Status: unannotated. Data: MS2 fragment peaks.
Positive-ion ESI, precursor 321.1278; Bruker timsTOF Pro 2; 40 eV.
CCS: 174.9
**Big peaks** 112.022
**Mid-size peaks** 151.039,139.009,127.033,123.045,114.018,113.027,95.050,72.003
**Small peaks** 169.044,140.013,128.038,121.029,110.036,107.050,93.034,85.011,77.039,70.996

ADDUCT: [M+H]+
NEUTRAL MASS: 320.1195
PRECURSOR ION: C16H21N2O3S+
FORMULA: C16H20N2O3S
SMILES: CCCOc1ccccc1OCC(=O)NCc1nc(C)cs1
